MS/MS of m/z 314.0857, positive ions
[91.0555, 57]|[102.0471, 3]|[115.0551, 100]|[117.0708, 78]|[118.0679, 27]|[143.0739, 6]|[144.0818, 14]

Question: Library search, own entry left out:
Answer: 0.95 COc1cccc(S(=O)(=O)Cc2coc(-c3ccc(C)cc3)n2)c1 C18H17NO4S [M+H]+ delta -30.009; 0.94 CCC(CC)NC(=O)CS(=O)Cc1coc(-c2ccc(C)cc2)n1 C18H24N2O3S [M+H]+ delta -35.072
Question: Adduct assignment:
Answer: [M+H]+
Question: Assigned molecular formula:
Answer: C17H15NO3S
Question: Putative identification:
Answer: 4-[(benzenesulfonyl)methyl]-2-(4-methylphenyl)-1,3-oxazole
Question: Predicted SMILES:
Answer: Cc1ccc(-c2nc(CS(=O)(=O)c3ccccc3)co2)cc1
Question: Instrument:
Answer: Bruker timsTOF Pro 2
Question: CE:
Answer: 60 eV
